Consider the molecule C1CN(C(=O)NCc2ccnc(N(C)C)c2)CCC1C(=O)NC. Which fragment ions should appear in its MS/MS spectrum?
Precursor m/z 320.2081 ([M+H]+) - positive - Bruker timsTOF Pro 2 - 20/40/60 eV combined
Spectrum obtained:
84.0814	51
112.0763	242
134.0478	87
135.0557	82
136.0998	123
163.0746	91
169.0976	47
176.0823	73
178.0983	999
320.2090	952
